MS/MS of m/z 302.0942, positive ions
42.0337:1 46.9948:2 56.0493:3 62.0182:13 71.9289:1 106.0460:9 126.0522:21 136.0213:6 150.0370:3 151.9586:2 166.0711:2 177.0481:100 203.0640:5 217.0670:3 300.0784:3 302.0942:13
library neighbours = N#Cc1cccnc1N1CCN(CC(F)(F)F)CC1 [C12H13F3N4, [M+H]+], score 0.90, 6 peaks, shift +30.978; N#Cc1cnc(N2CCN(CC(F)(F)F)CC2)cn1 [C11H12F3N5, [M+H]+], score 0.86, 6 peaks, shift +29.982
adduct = [M+H]+
formula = C13H14F3N3S
fragments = 203.0640 C11H11N2S+; 177.0481 C9H9N2S+; 136.0213 C7H6NS+; 126.0522 C4H7F3N+; 106.0460 C4H6F2N+
groups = tertiary amine; benzene ring; piperazine; trifluoromethyl
smiles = FC(F)(F)CN1CCN(c2nsc3ccccc23)CC1
instrument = Orbitrap ID-X
collision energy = NCE 45%
